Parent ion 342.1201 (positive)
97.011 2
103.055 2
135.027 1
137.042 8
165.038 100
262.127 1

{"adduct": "[M+H]+", "formula": "C16H23NO3S2", "fragments": "165.038 C9H9OS+, 137.042 C8H9S+", "smiles": "CS(=O)(=O)CC1CCCCN1C(=O)c1csc2c1CCCC2", "instrument": "Bruker timsTOF Pro 2", "collision_energy": "40 eV", "ccs": "176.0"}
